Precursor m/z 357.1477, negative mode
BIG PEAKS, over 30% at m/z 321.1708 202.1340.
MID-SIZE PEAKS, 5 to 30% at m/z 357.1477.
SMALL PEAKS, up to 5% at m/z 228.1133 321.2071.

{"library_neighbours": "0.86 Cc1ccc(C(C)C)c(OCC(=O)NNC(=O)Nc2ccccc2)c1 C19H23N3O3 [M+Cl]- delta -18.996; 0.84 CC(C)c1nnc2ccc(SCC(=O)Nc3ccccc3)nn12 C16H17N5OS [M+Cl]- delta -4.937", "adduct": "[M+Cl]-", "candidate_formulas": "C14H22F4N4 (+0.7 ppm), C12H19FN10 (+1.5 ppm), C16H28F2O2S (+1.5 ppm), C19H22N4O (-3.3 ppm); 13 CHNOPSFCl formulas within 5 ppm", "formula": "C19H22N4O", "fragments": "321.1708 C19H21N4O-, 202.1340 C12H16N3-", "smiles": "CCC(C)C(NC(=O)Nc1ccccc1)c1nc2ccccc2[nH]1", "instrument": "Orbitrap ID-X", "collision_energy": "NCE 15"}
